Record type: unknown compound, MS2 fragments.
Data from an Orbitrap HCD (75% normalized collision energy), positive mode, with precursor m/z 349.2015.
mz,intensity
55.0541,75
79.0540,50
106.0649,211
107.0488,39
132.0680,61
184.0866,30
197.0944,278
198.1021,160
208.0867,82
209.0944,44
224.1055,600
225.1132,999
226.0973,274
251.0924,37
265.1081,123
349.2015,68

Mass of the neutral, [M+H]+ basis: 349.2015 - 1.0073 = 348.1942 Da
Exam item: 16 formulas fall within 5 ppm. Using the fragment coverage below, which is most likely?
C11H22F2N10O -1.1 ppm, 78%
C14H21FN10 +2.2 ppm, 82%
C21H24N4O -2.3 ppm, 100%
Assigning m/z 107.0488 as C7H7O+ works for C21H24N4O; the same peak has no subformula in C14H21FN10.
The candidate C21H24N4O wins on explained fragment intensity; error -2.3 ppm, RDBE 12.
Product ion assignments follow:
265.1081 C15H13N4O+, loss of C6H12
251.0924 C14H11N4O+, loss of C7H14
225.1132 C13H13N4+, loss of C8H12O
209.0944 C13H11N3+, loss of C8H14NO
208.0867 C13H10N3+, loss of C8H15NO
107.0488 C7H7O+, loss of C14H18N4
106.0649 C7H8N+, loss of C14H17N3O
79.0540 C6H7+, loss of C15H18N4O
55.0541 C4H7+, loss of C17H18N4O
Q: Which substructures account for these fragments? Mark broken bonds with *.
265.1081 *CC(=O)Nc1ccc(-c2cn3ccc(C)nc3n2)cc1
251.0924 *C(=O)Nc1ccc(-c2cn3ccc(C)nc3n2)cc1
225.1132 *Nc1ccc(-c2cn3ccc(C)nc3n2)cc1
209.0944 *c1ccc(-c2cn3ccc(C)nc3n2)cc1
So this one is 3-CYCLOPENTYL-N-(4-{7-METHYLIMIDAZO[1,2-A]PYRIMIDIN-2-YL}PHENYL)PROPANAMIDE, C21H24N4O, with SMILES Cc1ccn2cc(-c3ccc(NC(=O)CCC4CCCC4)cc3)nc2n1.
